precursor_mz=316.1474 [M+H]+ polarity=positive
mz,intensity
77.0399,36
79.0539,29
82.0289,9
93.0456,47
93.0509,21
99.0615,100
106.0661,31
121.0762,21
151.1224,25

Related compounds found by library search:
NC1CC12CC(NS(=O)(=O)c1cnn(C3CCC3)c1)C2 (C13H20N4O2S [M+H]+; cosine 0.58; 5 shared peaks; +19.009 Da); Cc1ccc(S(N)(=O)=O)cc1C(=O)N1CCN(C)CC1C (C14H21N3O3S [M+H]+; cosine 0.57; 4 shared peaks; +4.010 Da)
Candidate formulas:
C14H19F2N3O3 (+2.1 ppm), C17H18FN3O2 (+5.8 ppm), C10H26N3O4PS (+6.2 ppm); 34 CHNOPSFCl formulas within 10 ppm
Based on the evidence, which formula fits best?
C14H19F2N3O3
What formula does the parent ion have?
C14H20F2N3O3+
Determine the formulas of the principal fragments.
99.0615 C6H8F+; 93.0509 C4H7F2+; 79.0539 C6H7+
Which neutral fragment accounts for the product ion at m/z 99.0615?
C8H12FN3O3
What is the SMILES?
Cc1noc(COC2CN(C(=O)C3CCCC(F)(F)C3)C2)n1
Compound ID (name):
5-({[1-(3,3-difluorocyclohexanecarbonyl)azetidin-3-yl]oxy}methyl)-3-methyl-1,2,4-oxadiazole
Which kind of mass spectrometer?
Bruker timsTOF Pro 2
CE:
60 eV
Collision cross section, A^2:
166.3
